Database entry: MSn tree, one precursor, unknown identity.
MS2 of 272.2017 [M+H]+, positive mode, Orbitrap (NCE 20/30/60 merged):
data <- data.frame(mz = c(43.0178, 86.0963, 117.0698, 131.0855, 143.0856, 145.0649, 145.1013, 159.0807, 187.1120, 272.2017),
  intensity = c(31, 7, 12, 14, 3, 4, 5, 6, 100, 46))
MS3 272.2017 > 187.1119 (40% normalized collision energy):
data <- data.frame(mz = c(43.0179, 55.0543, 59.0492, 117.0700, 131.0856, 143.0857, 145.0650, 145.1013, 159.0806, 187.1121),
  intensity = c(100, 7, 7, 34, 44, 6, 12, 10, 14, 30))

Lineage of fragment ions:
C18H26NO+ -(C5H11N)-> C13H15O+
FORMULA	C18H25NO
SMILES	CC1(CCN2CCCCC2)C(=O)CCc2ccccc21
NAME	Nepinalone
